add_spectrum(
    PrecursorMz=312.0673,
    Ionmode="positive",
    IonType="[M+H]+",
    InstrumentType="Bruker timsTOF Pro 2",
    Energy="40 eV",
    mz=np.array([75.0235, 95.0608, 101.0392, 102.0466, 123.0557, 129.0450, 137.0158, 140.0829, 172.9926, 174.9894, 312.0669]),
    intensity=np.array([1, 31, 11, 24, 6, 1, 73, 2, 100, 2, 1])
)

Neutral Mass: 311.0592
Precursor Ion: C14H16Cl2N3O+
Fragments: 172.9926 C8H7Cl2+; 137.0158 C8H6Cl+; 95.0608 C5H7N2+
Formula: C14H15Cl2N3O
Rdbe: 8
Groups: amide, benzene ring, pyrazole, aryl chloride
Smiles: CC(NC(=O)Cc1cnn(C)c1)c1ccc(Cl)cc1Cl
